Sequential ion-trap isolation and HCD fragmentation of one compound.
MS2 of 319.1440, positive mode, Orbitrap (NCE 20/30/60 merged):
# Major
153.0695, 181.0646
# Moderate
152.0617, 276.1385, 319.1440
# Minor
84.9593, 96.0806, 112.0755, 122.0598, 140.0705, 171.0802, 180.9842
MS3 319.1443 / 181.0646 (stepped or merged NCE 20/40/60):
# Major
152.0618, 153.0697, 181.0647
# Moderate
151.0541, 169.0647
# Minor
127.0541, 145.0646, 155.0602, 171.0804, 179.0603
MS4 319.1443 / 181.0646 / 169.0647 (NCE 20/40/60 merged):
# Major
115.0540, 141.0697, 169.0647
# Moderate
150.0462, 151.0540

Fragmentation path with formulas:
C20H19N2O2+, minus C7H10N2O gives C13H9O+, minus C gives C12H9O+
1. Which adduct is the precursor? [M+H]+
2. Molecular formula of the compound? C20H18N2O2
3. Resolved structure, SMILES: c1cccc(-c2ccc(C(=O)Nc3onc4c3CCCC4)cc2)c1
